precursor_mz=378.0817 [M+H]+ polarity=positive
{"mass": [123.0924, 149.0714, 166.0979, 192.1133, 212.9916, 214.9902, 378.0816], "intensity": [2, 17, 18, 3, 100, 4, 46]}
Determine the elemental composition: C17H20BrN3O2. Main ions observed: 212.9916 C9H10BrO+, 166.0979 C8H12N3O+, 149.0714 C8H9N2O+. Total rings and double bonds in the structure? 9. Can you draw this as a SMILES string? COc1cc(Br)ccc1C(C)NC(=O)c1cnn2c1CCCC2. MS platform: Bruker timsTOF Pro 2. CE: 20 eV. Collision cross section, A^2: 186.8.
